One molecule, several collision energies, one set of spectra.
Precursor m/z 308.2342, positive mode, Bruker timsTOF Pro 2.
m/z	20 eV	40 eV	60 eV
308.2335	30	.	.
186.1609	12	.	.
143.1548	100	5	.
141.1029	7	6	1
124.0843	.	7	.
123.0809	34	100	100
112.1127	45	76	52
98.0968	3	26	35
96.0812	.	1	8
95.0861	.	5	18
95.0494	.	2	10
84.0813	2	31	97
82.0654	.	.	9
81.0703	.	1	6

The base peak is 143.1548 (C8H19N2+) when the collision energy is low and 123.0809 (C8H11O+) when it is high.
Ion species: [M+H]+. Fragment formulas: 186.1609 C9H20N3O+; 143.1548 C8H19N2+; 123.0809 C8H11O+; 112.1127 C7H14N+; 98.0968 C6H12N+; 95.0861 C7H11+; 95.0494 C6H7O+; 84.0813 C5H10N+. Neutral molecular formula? C17H29N3O2. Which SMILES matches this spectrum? O=C(NC(C)c1cc(C)oc1C)N(C)CC1(N(C)C)CCC1.
